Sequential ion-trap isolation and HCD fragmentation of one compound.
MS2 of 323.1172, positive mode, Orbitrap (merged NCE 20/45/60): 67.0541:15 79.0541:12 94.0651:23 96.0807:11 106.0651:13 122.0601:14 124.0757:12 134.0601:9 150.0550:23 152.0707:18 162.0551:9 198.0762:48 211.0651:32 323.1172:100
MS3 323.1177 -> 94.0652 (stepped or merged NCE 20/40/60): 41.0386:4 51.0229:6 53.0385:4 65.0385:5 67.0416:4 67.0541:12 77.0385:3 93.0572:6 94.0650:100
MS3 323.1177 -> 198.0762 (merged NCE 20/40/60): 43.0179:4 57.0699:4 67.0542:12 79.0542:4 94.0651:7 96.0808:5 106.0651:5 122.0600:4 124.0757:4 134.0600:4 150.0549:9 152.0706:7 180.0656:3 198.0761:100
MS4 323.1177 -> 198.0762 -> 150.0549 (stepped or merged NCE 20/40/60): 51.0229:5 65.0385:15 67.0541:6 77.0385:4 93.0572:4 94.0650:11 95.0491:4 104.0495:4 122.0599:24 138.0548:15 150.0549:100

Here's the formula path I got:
C14H19N4O3S+ -(C8H11N3O3S)-> C6H8N+
Question: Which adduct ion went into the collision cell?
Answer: [M+H]+
Question: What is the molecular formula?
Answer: C14H18N4O3S
Question: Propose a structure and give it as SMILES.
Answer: CCCc1nnc(NC(=O)c2coc(C3CCOCC3)n2)s1
